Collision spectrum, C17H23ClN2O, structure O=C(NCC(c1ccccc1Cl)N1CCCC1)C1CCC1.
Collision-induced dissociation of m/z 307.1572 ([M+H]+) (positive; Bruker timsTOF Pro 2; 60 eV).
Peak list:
Major (> 30 %) at m/z 154.042 [C8H9ClN+] 119.073 [C8H9N+] 118.066 [C8H8N+] 91.054 [C7H7+].
Moderate (5–30 %) at m/z 117.058 [C8H7N+] 72.081 [C4H10N+].
Minor (≤ 5 %) at m/z 137.016 [C8H6Cl+] 125.016 [C7H6Cl+] 102.046 [C8H6+] 101.039 [C8H5+].
CCS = 171.3
